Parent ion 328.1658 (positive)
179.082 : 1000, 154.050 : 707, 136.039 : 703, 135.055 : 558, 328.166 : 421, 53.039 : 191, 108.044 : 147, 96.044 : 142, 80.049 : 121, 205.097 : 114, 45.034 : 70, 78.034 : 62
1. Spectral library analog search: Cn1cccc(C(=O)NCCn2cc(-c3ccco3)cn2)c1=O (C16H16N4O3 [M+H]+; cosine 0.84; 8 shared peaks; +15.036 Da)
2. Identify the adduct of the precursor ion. [M+H]+
3. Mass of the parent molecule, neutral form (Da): 327.1583
4. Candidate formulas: C18H21N3O3 (+0.7 ppm), C13H24F3N3OS (-2.1 ppm), C15H25ClF3NO (+2.6 ppm); 19 CHNOPSFCl formulas within 5 ppm
5. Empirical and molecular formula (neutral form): C18H21N3O3
6. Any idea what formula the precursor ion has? C18H22N3O3+
7. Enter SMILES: COc1ccccc1N1CCN(C(=O)c2cccn(C)c2=O)CC1
8. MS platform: Orbitrap ID-X, MSn scans merged into one pseudo-MS2
9. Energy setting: merged NCE 20/30/40/60
